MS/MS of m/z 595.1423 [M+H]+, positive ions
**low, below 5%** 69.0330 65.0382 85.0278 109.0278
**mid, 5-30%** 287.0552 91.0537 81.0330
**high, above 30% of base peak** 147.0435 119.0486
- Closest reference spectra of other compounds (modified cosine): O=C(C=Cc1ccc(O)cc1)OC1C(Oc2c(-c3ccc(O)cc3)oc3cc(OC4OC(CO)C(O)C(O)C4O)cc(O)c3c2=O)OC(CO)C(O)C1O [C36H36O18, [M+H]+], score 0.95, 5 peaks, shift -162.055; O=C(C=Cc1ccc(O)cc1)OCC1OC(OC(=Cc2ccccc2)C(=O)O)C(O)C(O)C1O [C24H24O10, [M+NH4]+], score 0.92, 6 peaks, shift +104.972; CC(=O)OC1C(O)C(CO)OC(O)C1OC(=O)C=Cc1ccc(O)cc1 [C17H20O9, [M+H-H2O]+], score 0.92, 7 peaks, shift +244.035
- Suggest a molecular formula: C30H26O13
- Annotated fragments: 287.0552 C15H11O6+; 147.0435 C9H7O2+; 119.0486 C8H7O+; 91.0537 C7H7+; 81.0330 C5H5O+
- How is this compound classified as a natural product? Shikimates and Phenylpropanoids / Flavonoids
- What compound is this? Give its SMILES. c1(OC2OC(COC(=O)C=Cc3ccc(O)cc3)C(O)C(O)C2O)c(-c2ccc(O)cc2)oc2cc(O)cc(O)c2c1=O
- Which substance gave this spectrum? Tiliroside
- Which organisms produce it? Quercus ilex, Phlomoides spectabilis and 44 more
- Which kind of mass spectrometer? Orbitrap ID-X
- Collision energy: 60% (normalized)
